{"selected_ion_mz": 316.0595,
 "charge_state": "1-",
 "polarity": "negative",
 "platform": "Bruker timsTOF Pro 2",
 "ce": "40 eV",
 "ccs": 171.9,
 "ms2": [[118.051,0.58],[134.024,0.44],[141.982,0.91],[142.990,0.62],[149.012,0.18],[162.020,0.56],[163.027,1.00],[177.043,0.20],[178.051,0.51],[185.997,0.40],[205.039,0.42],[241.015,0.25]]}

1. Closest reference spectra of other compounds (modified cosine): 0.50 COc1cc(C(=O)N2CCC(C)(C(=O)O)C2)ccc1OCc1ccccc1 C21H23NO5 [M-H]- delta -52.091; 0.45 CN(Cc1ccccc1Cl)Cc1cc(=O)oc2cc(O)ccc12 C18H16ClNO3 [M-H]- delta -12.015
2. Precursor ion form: [M-H]-
3. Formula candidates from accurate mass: C13H16ClNO6 (+0.5 ppm), C20H12FNS (-2.1 ppm), C11H15ClF3NO4 (+8.2 ppm), C14H14F3NO2S (-9.3 ppm); 66 CHNOPSFCl formulas within 10 ppm
4. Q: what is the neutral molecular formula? C13H16ClNO6
5. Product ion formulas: 205.039 C10H7NO4-, 178.051 C9H8NO3-, 163.027 C8H5NO3-, 162.020 C8H4NO3-, 142.990 C6H4ClO2-, 141.982 C6H3ClO2-, 134.024 C7H4NO2-, 118.051 C4H8NO3-
6. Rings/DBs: 6
7. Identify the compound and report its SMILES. CCOc1cc(C(=O)NCC(C)(O)C(=O)O)cc(Cl)c1O
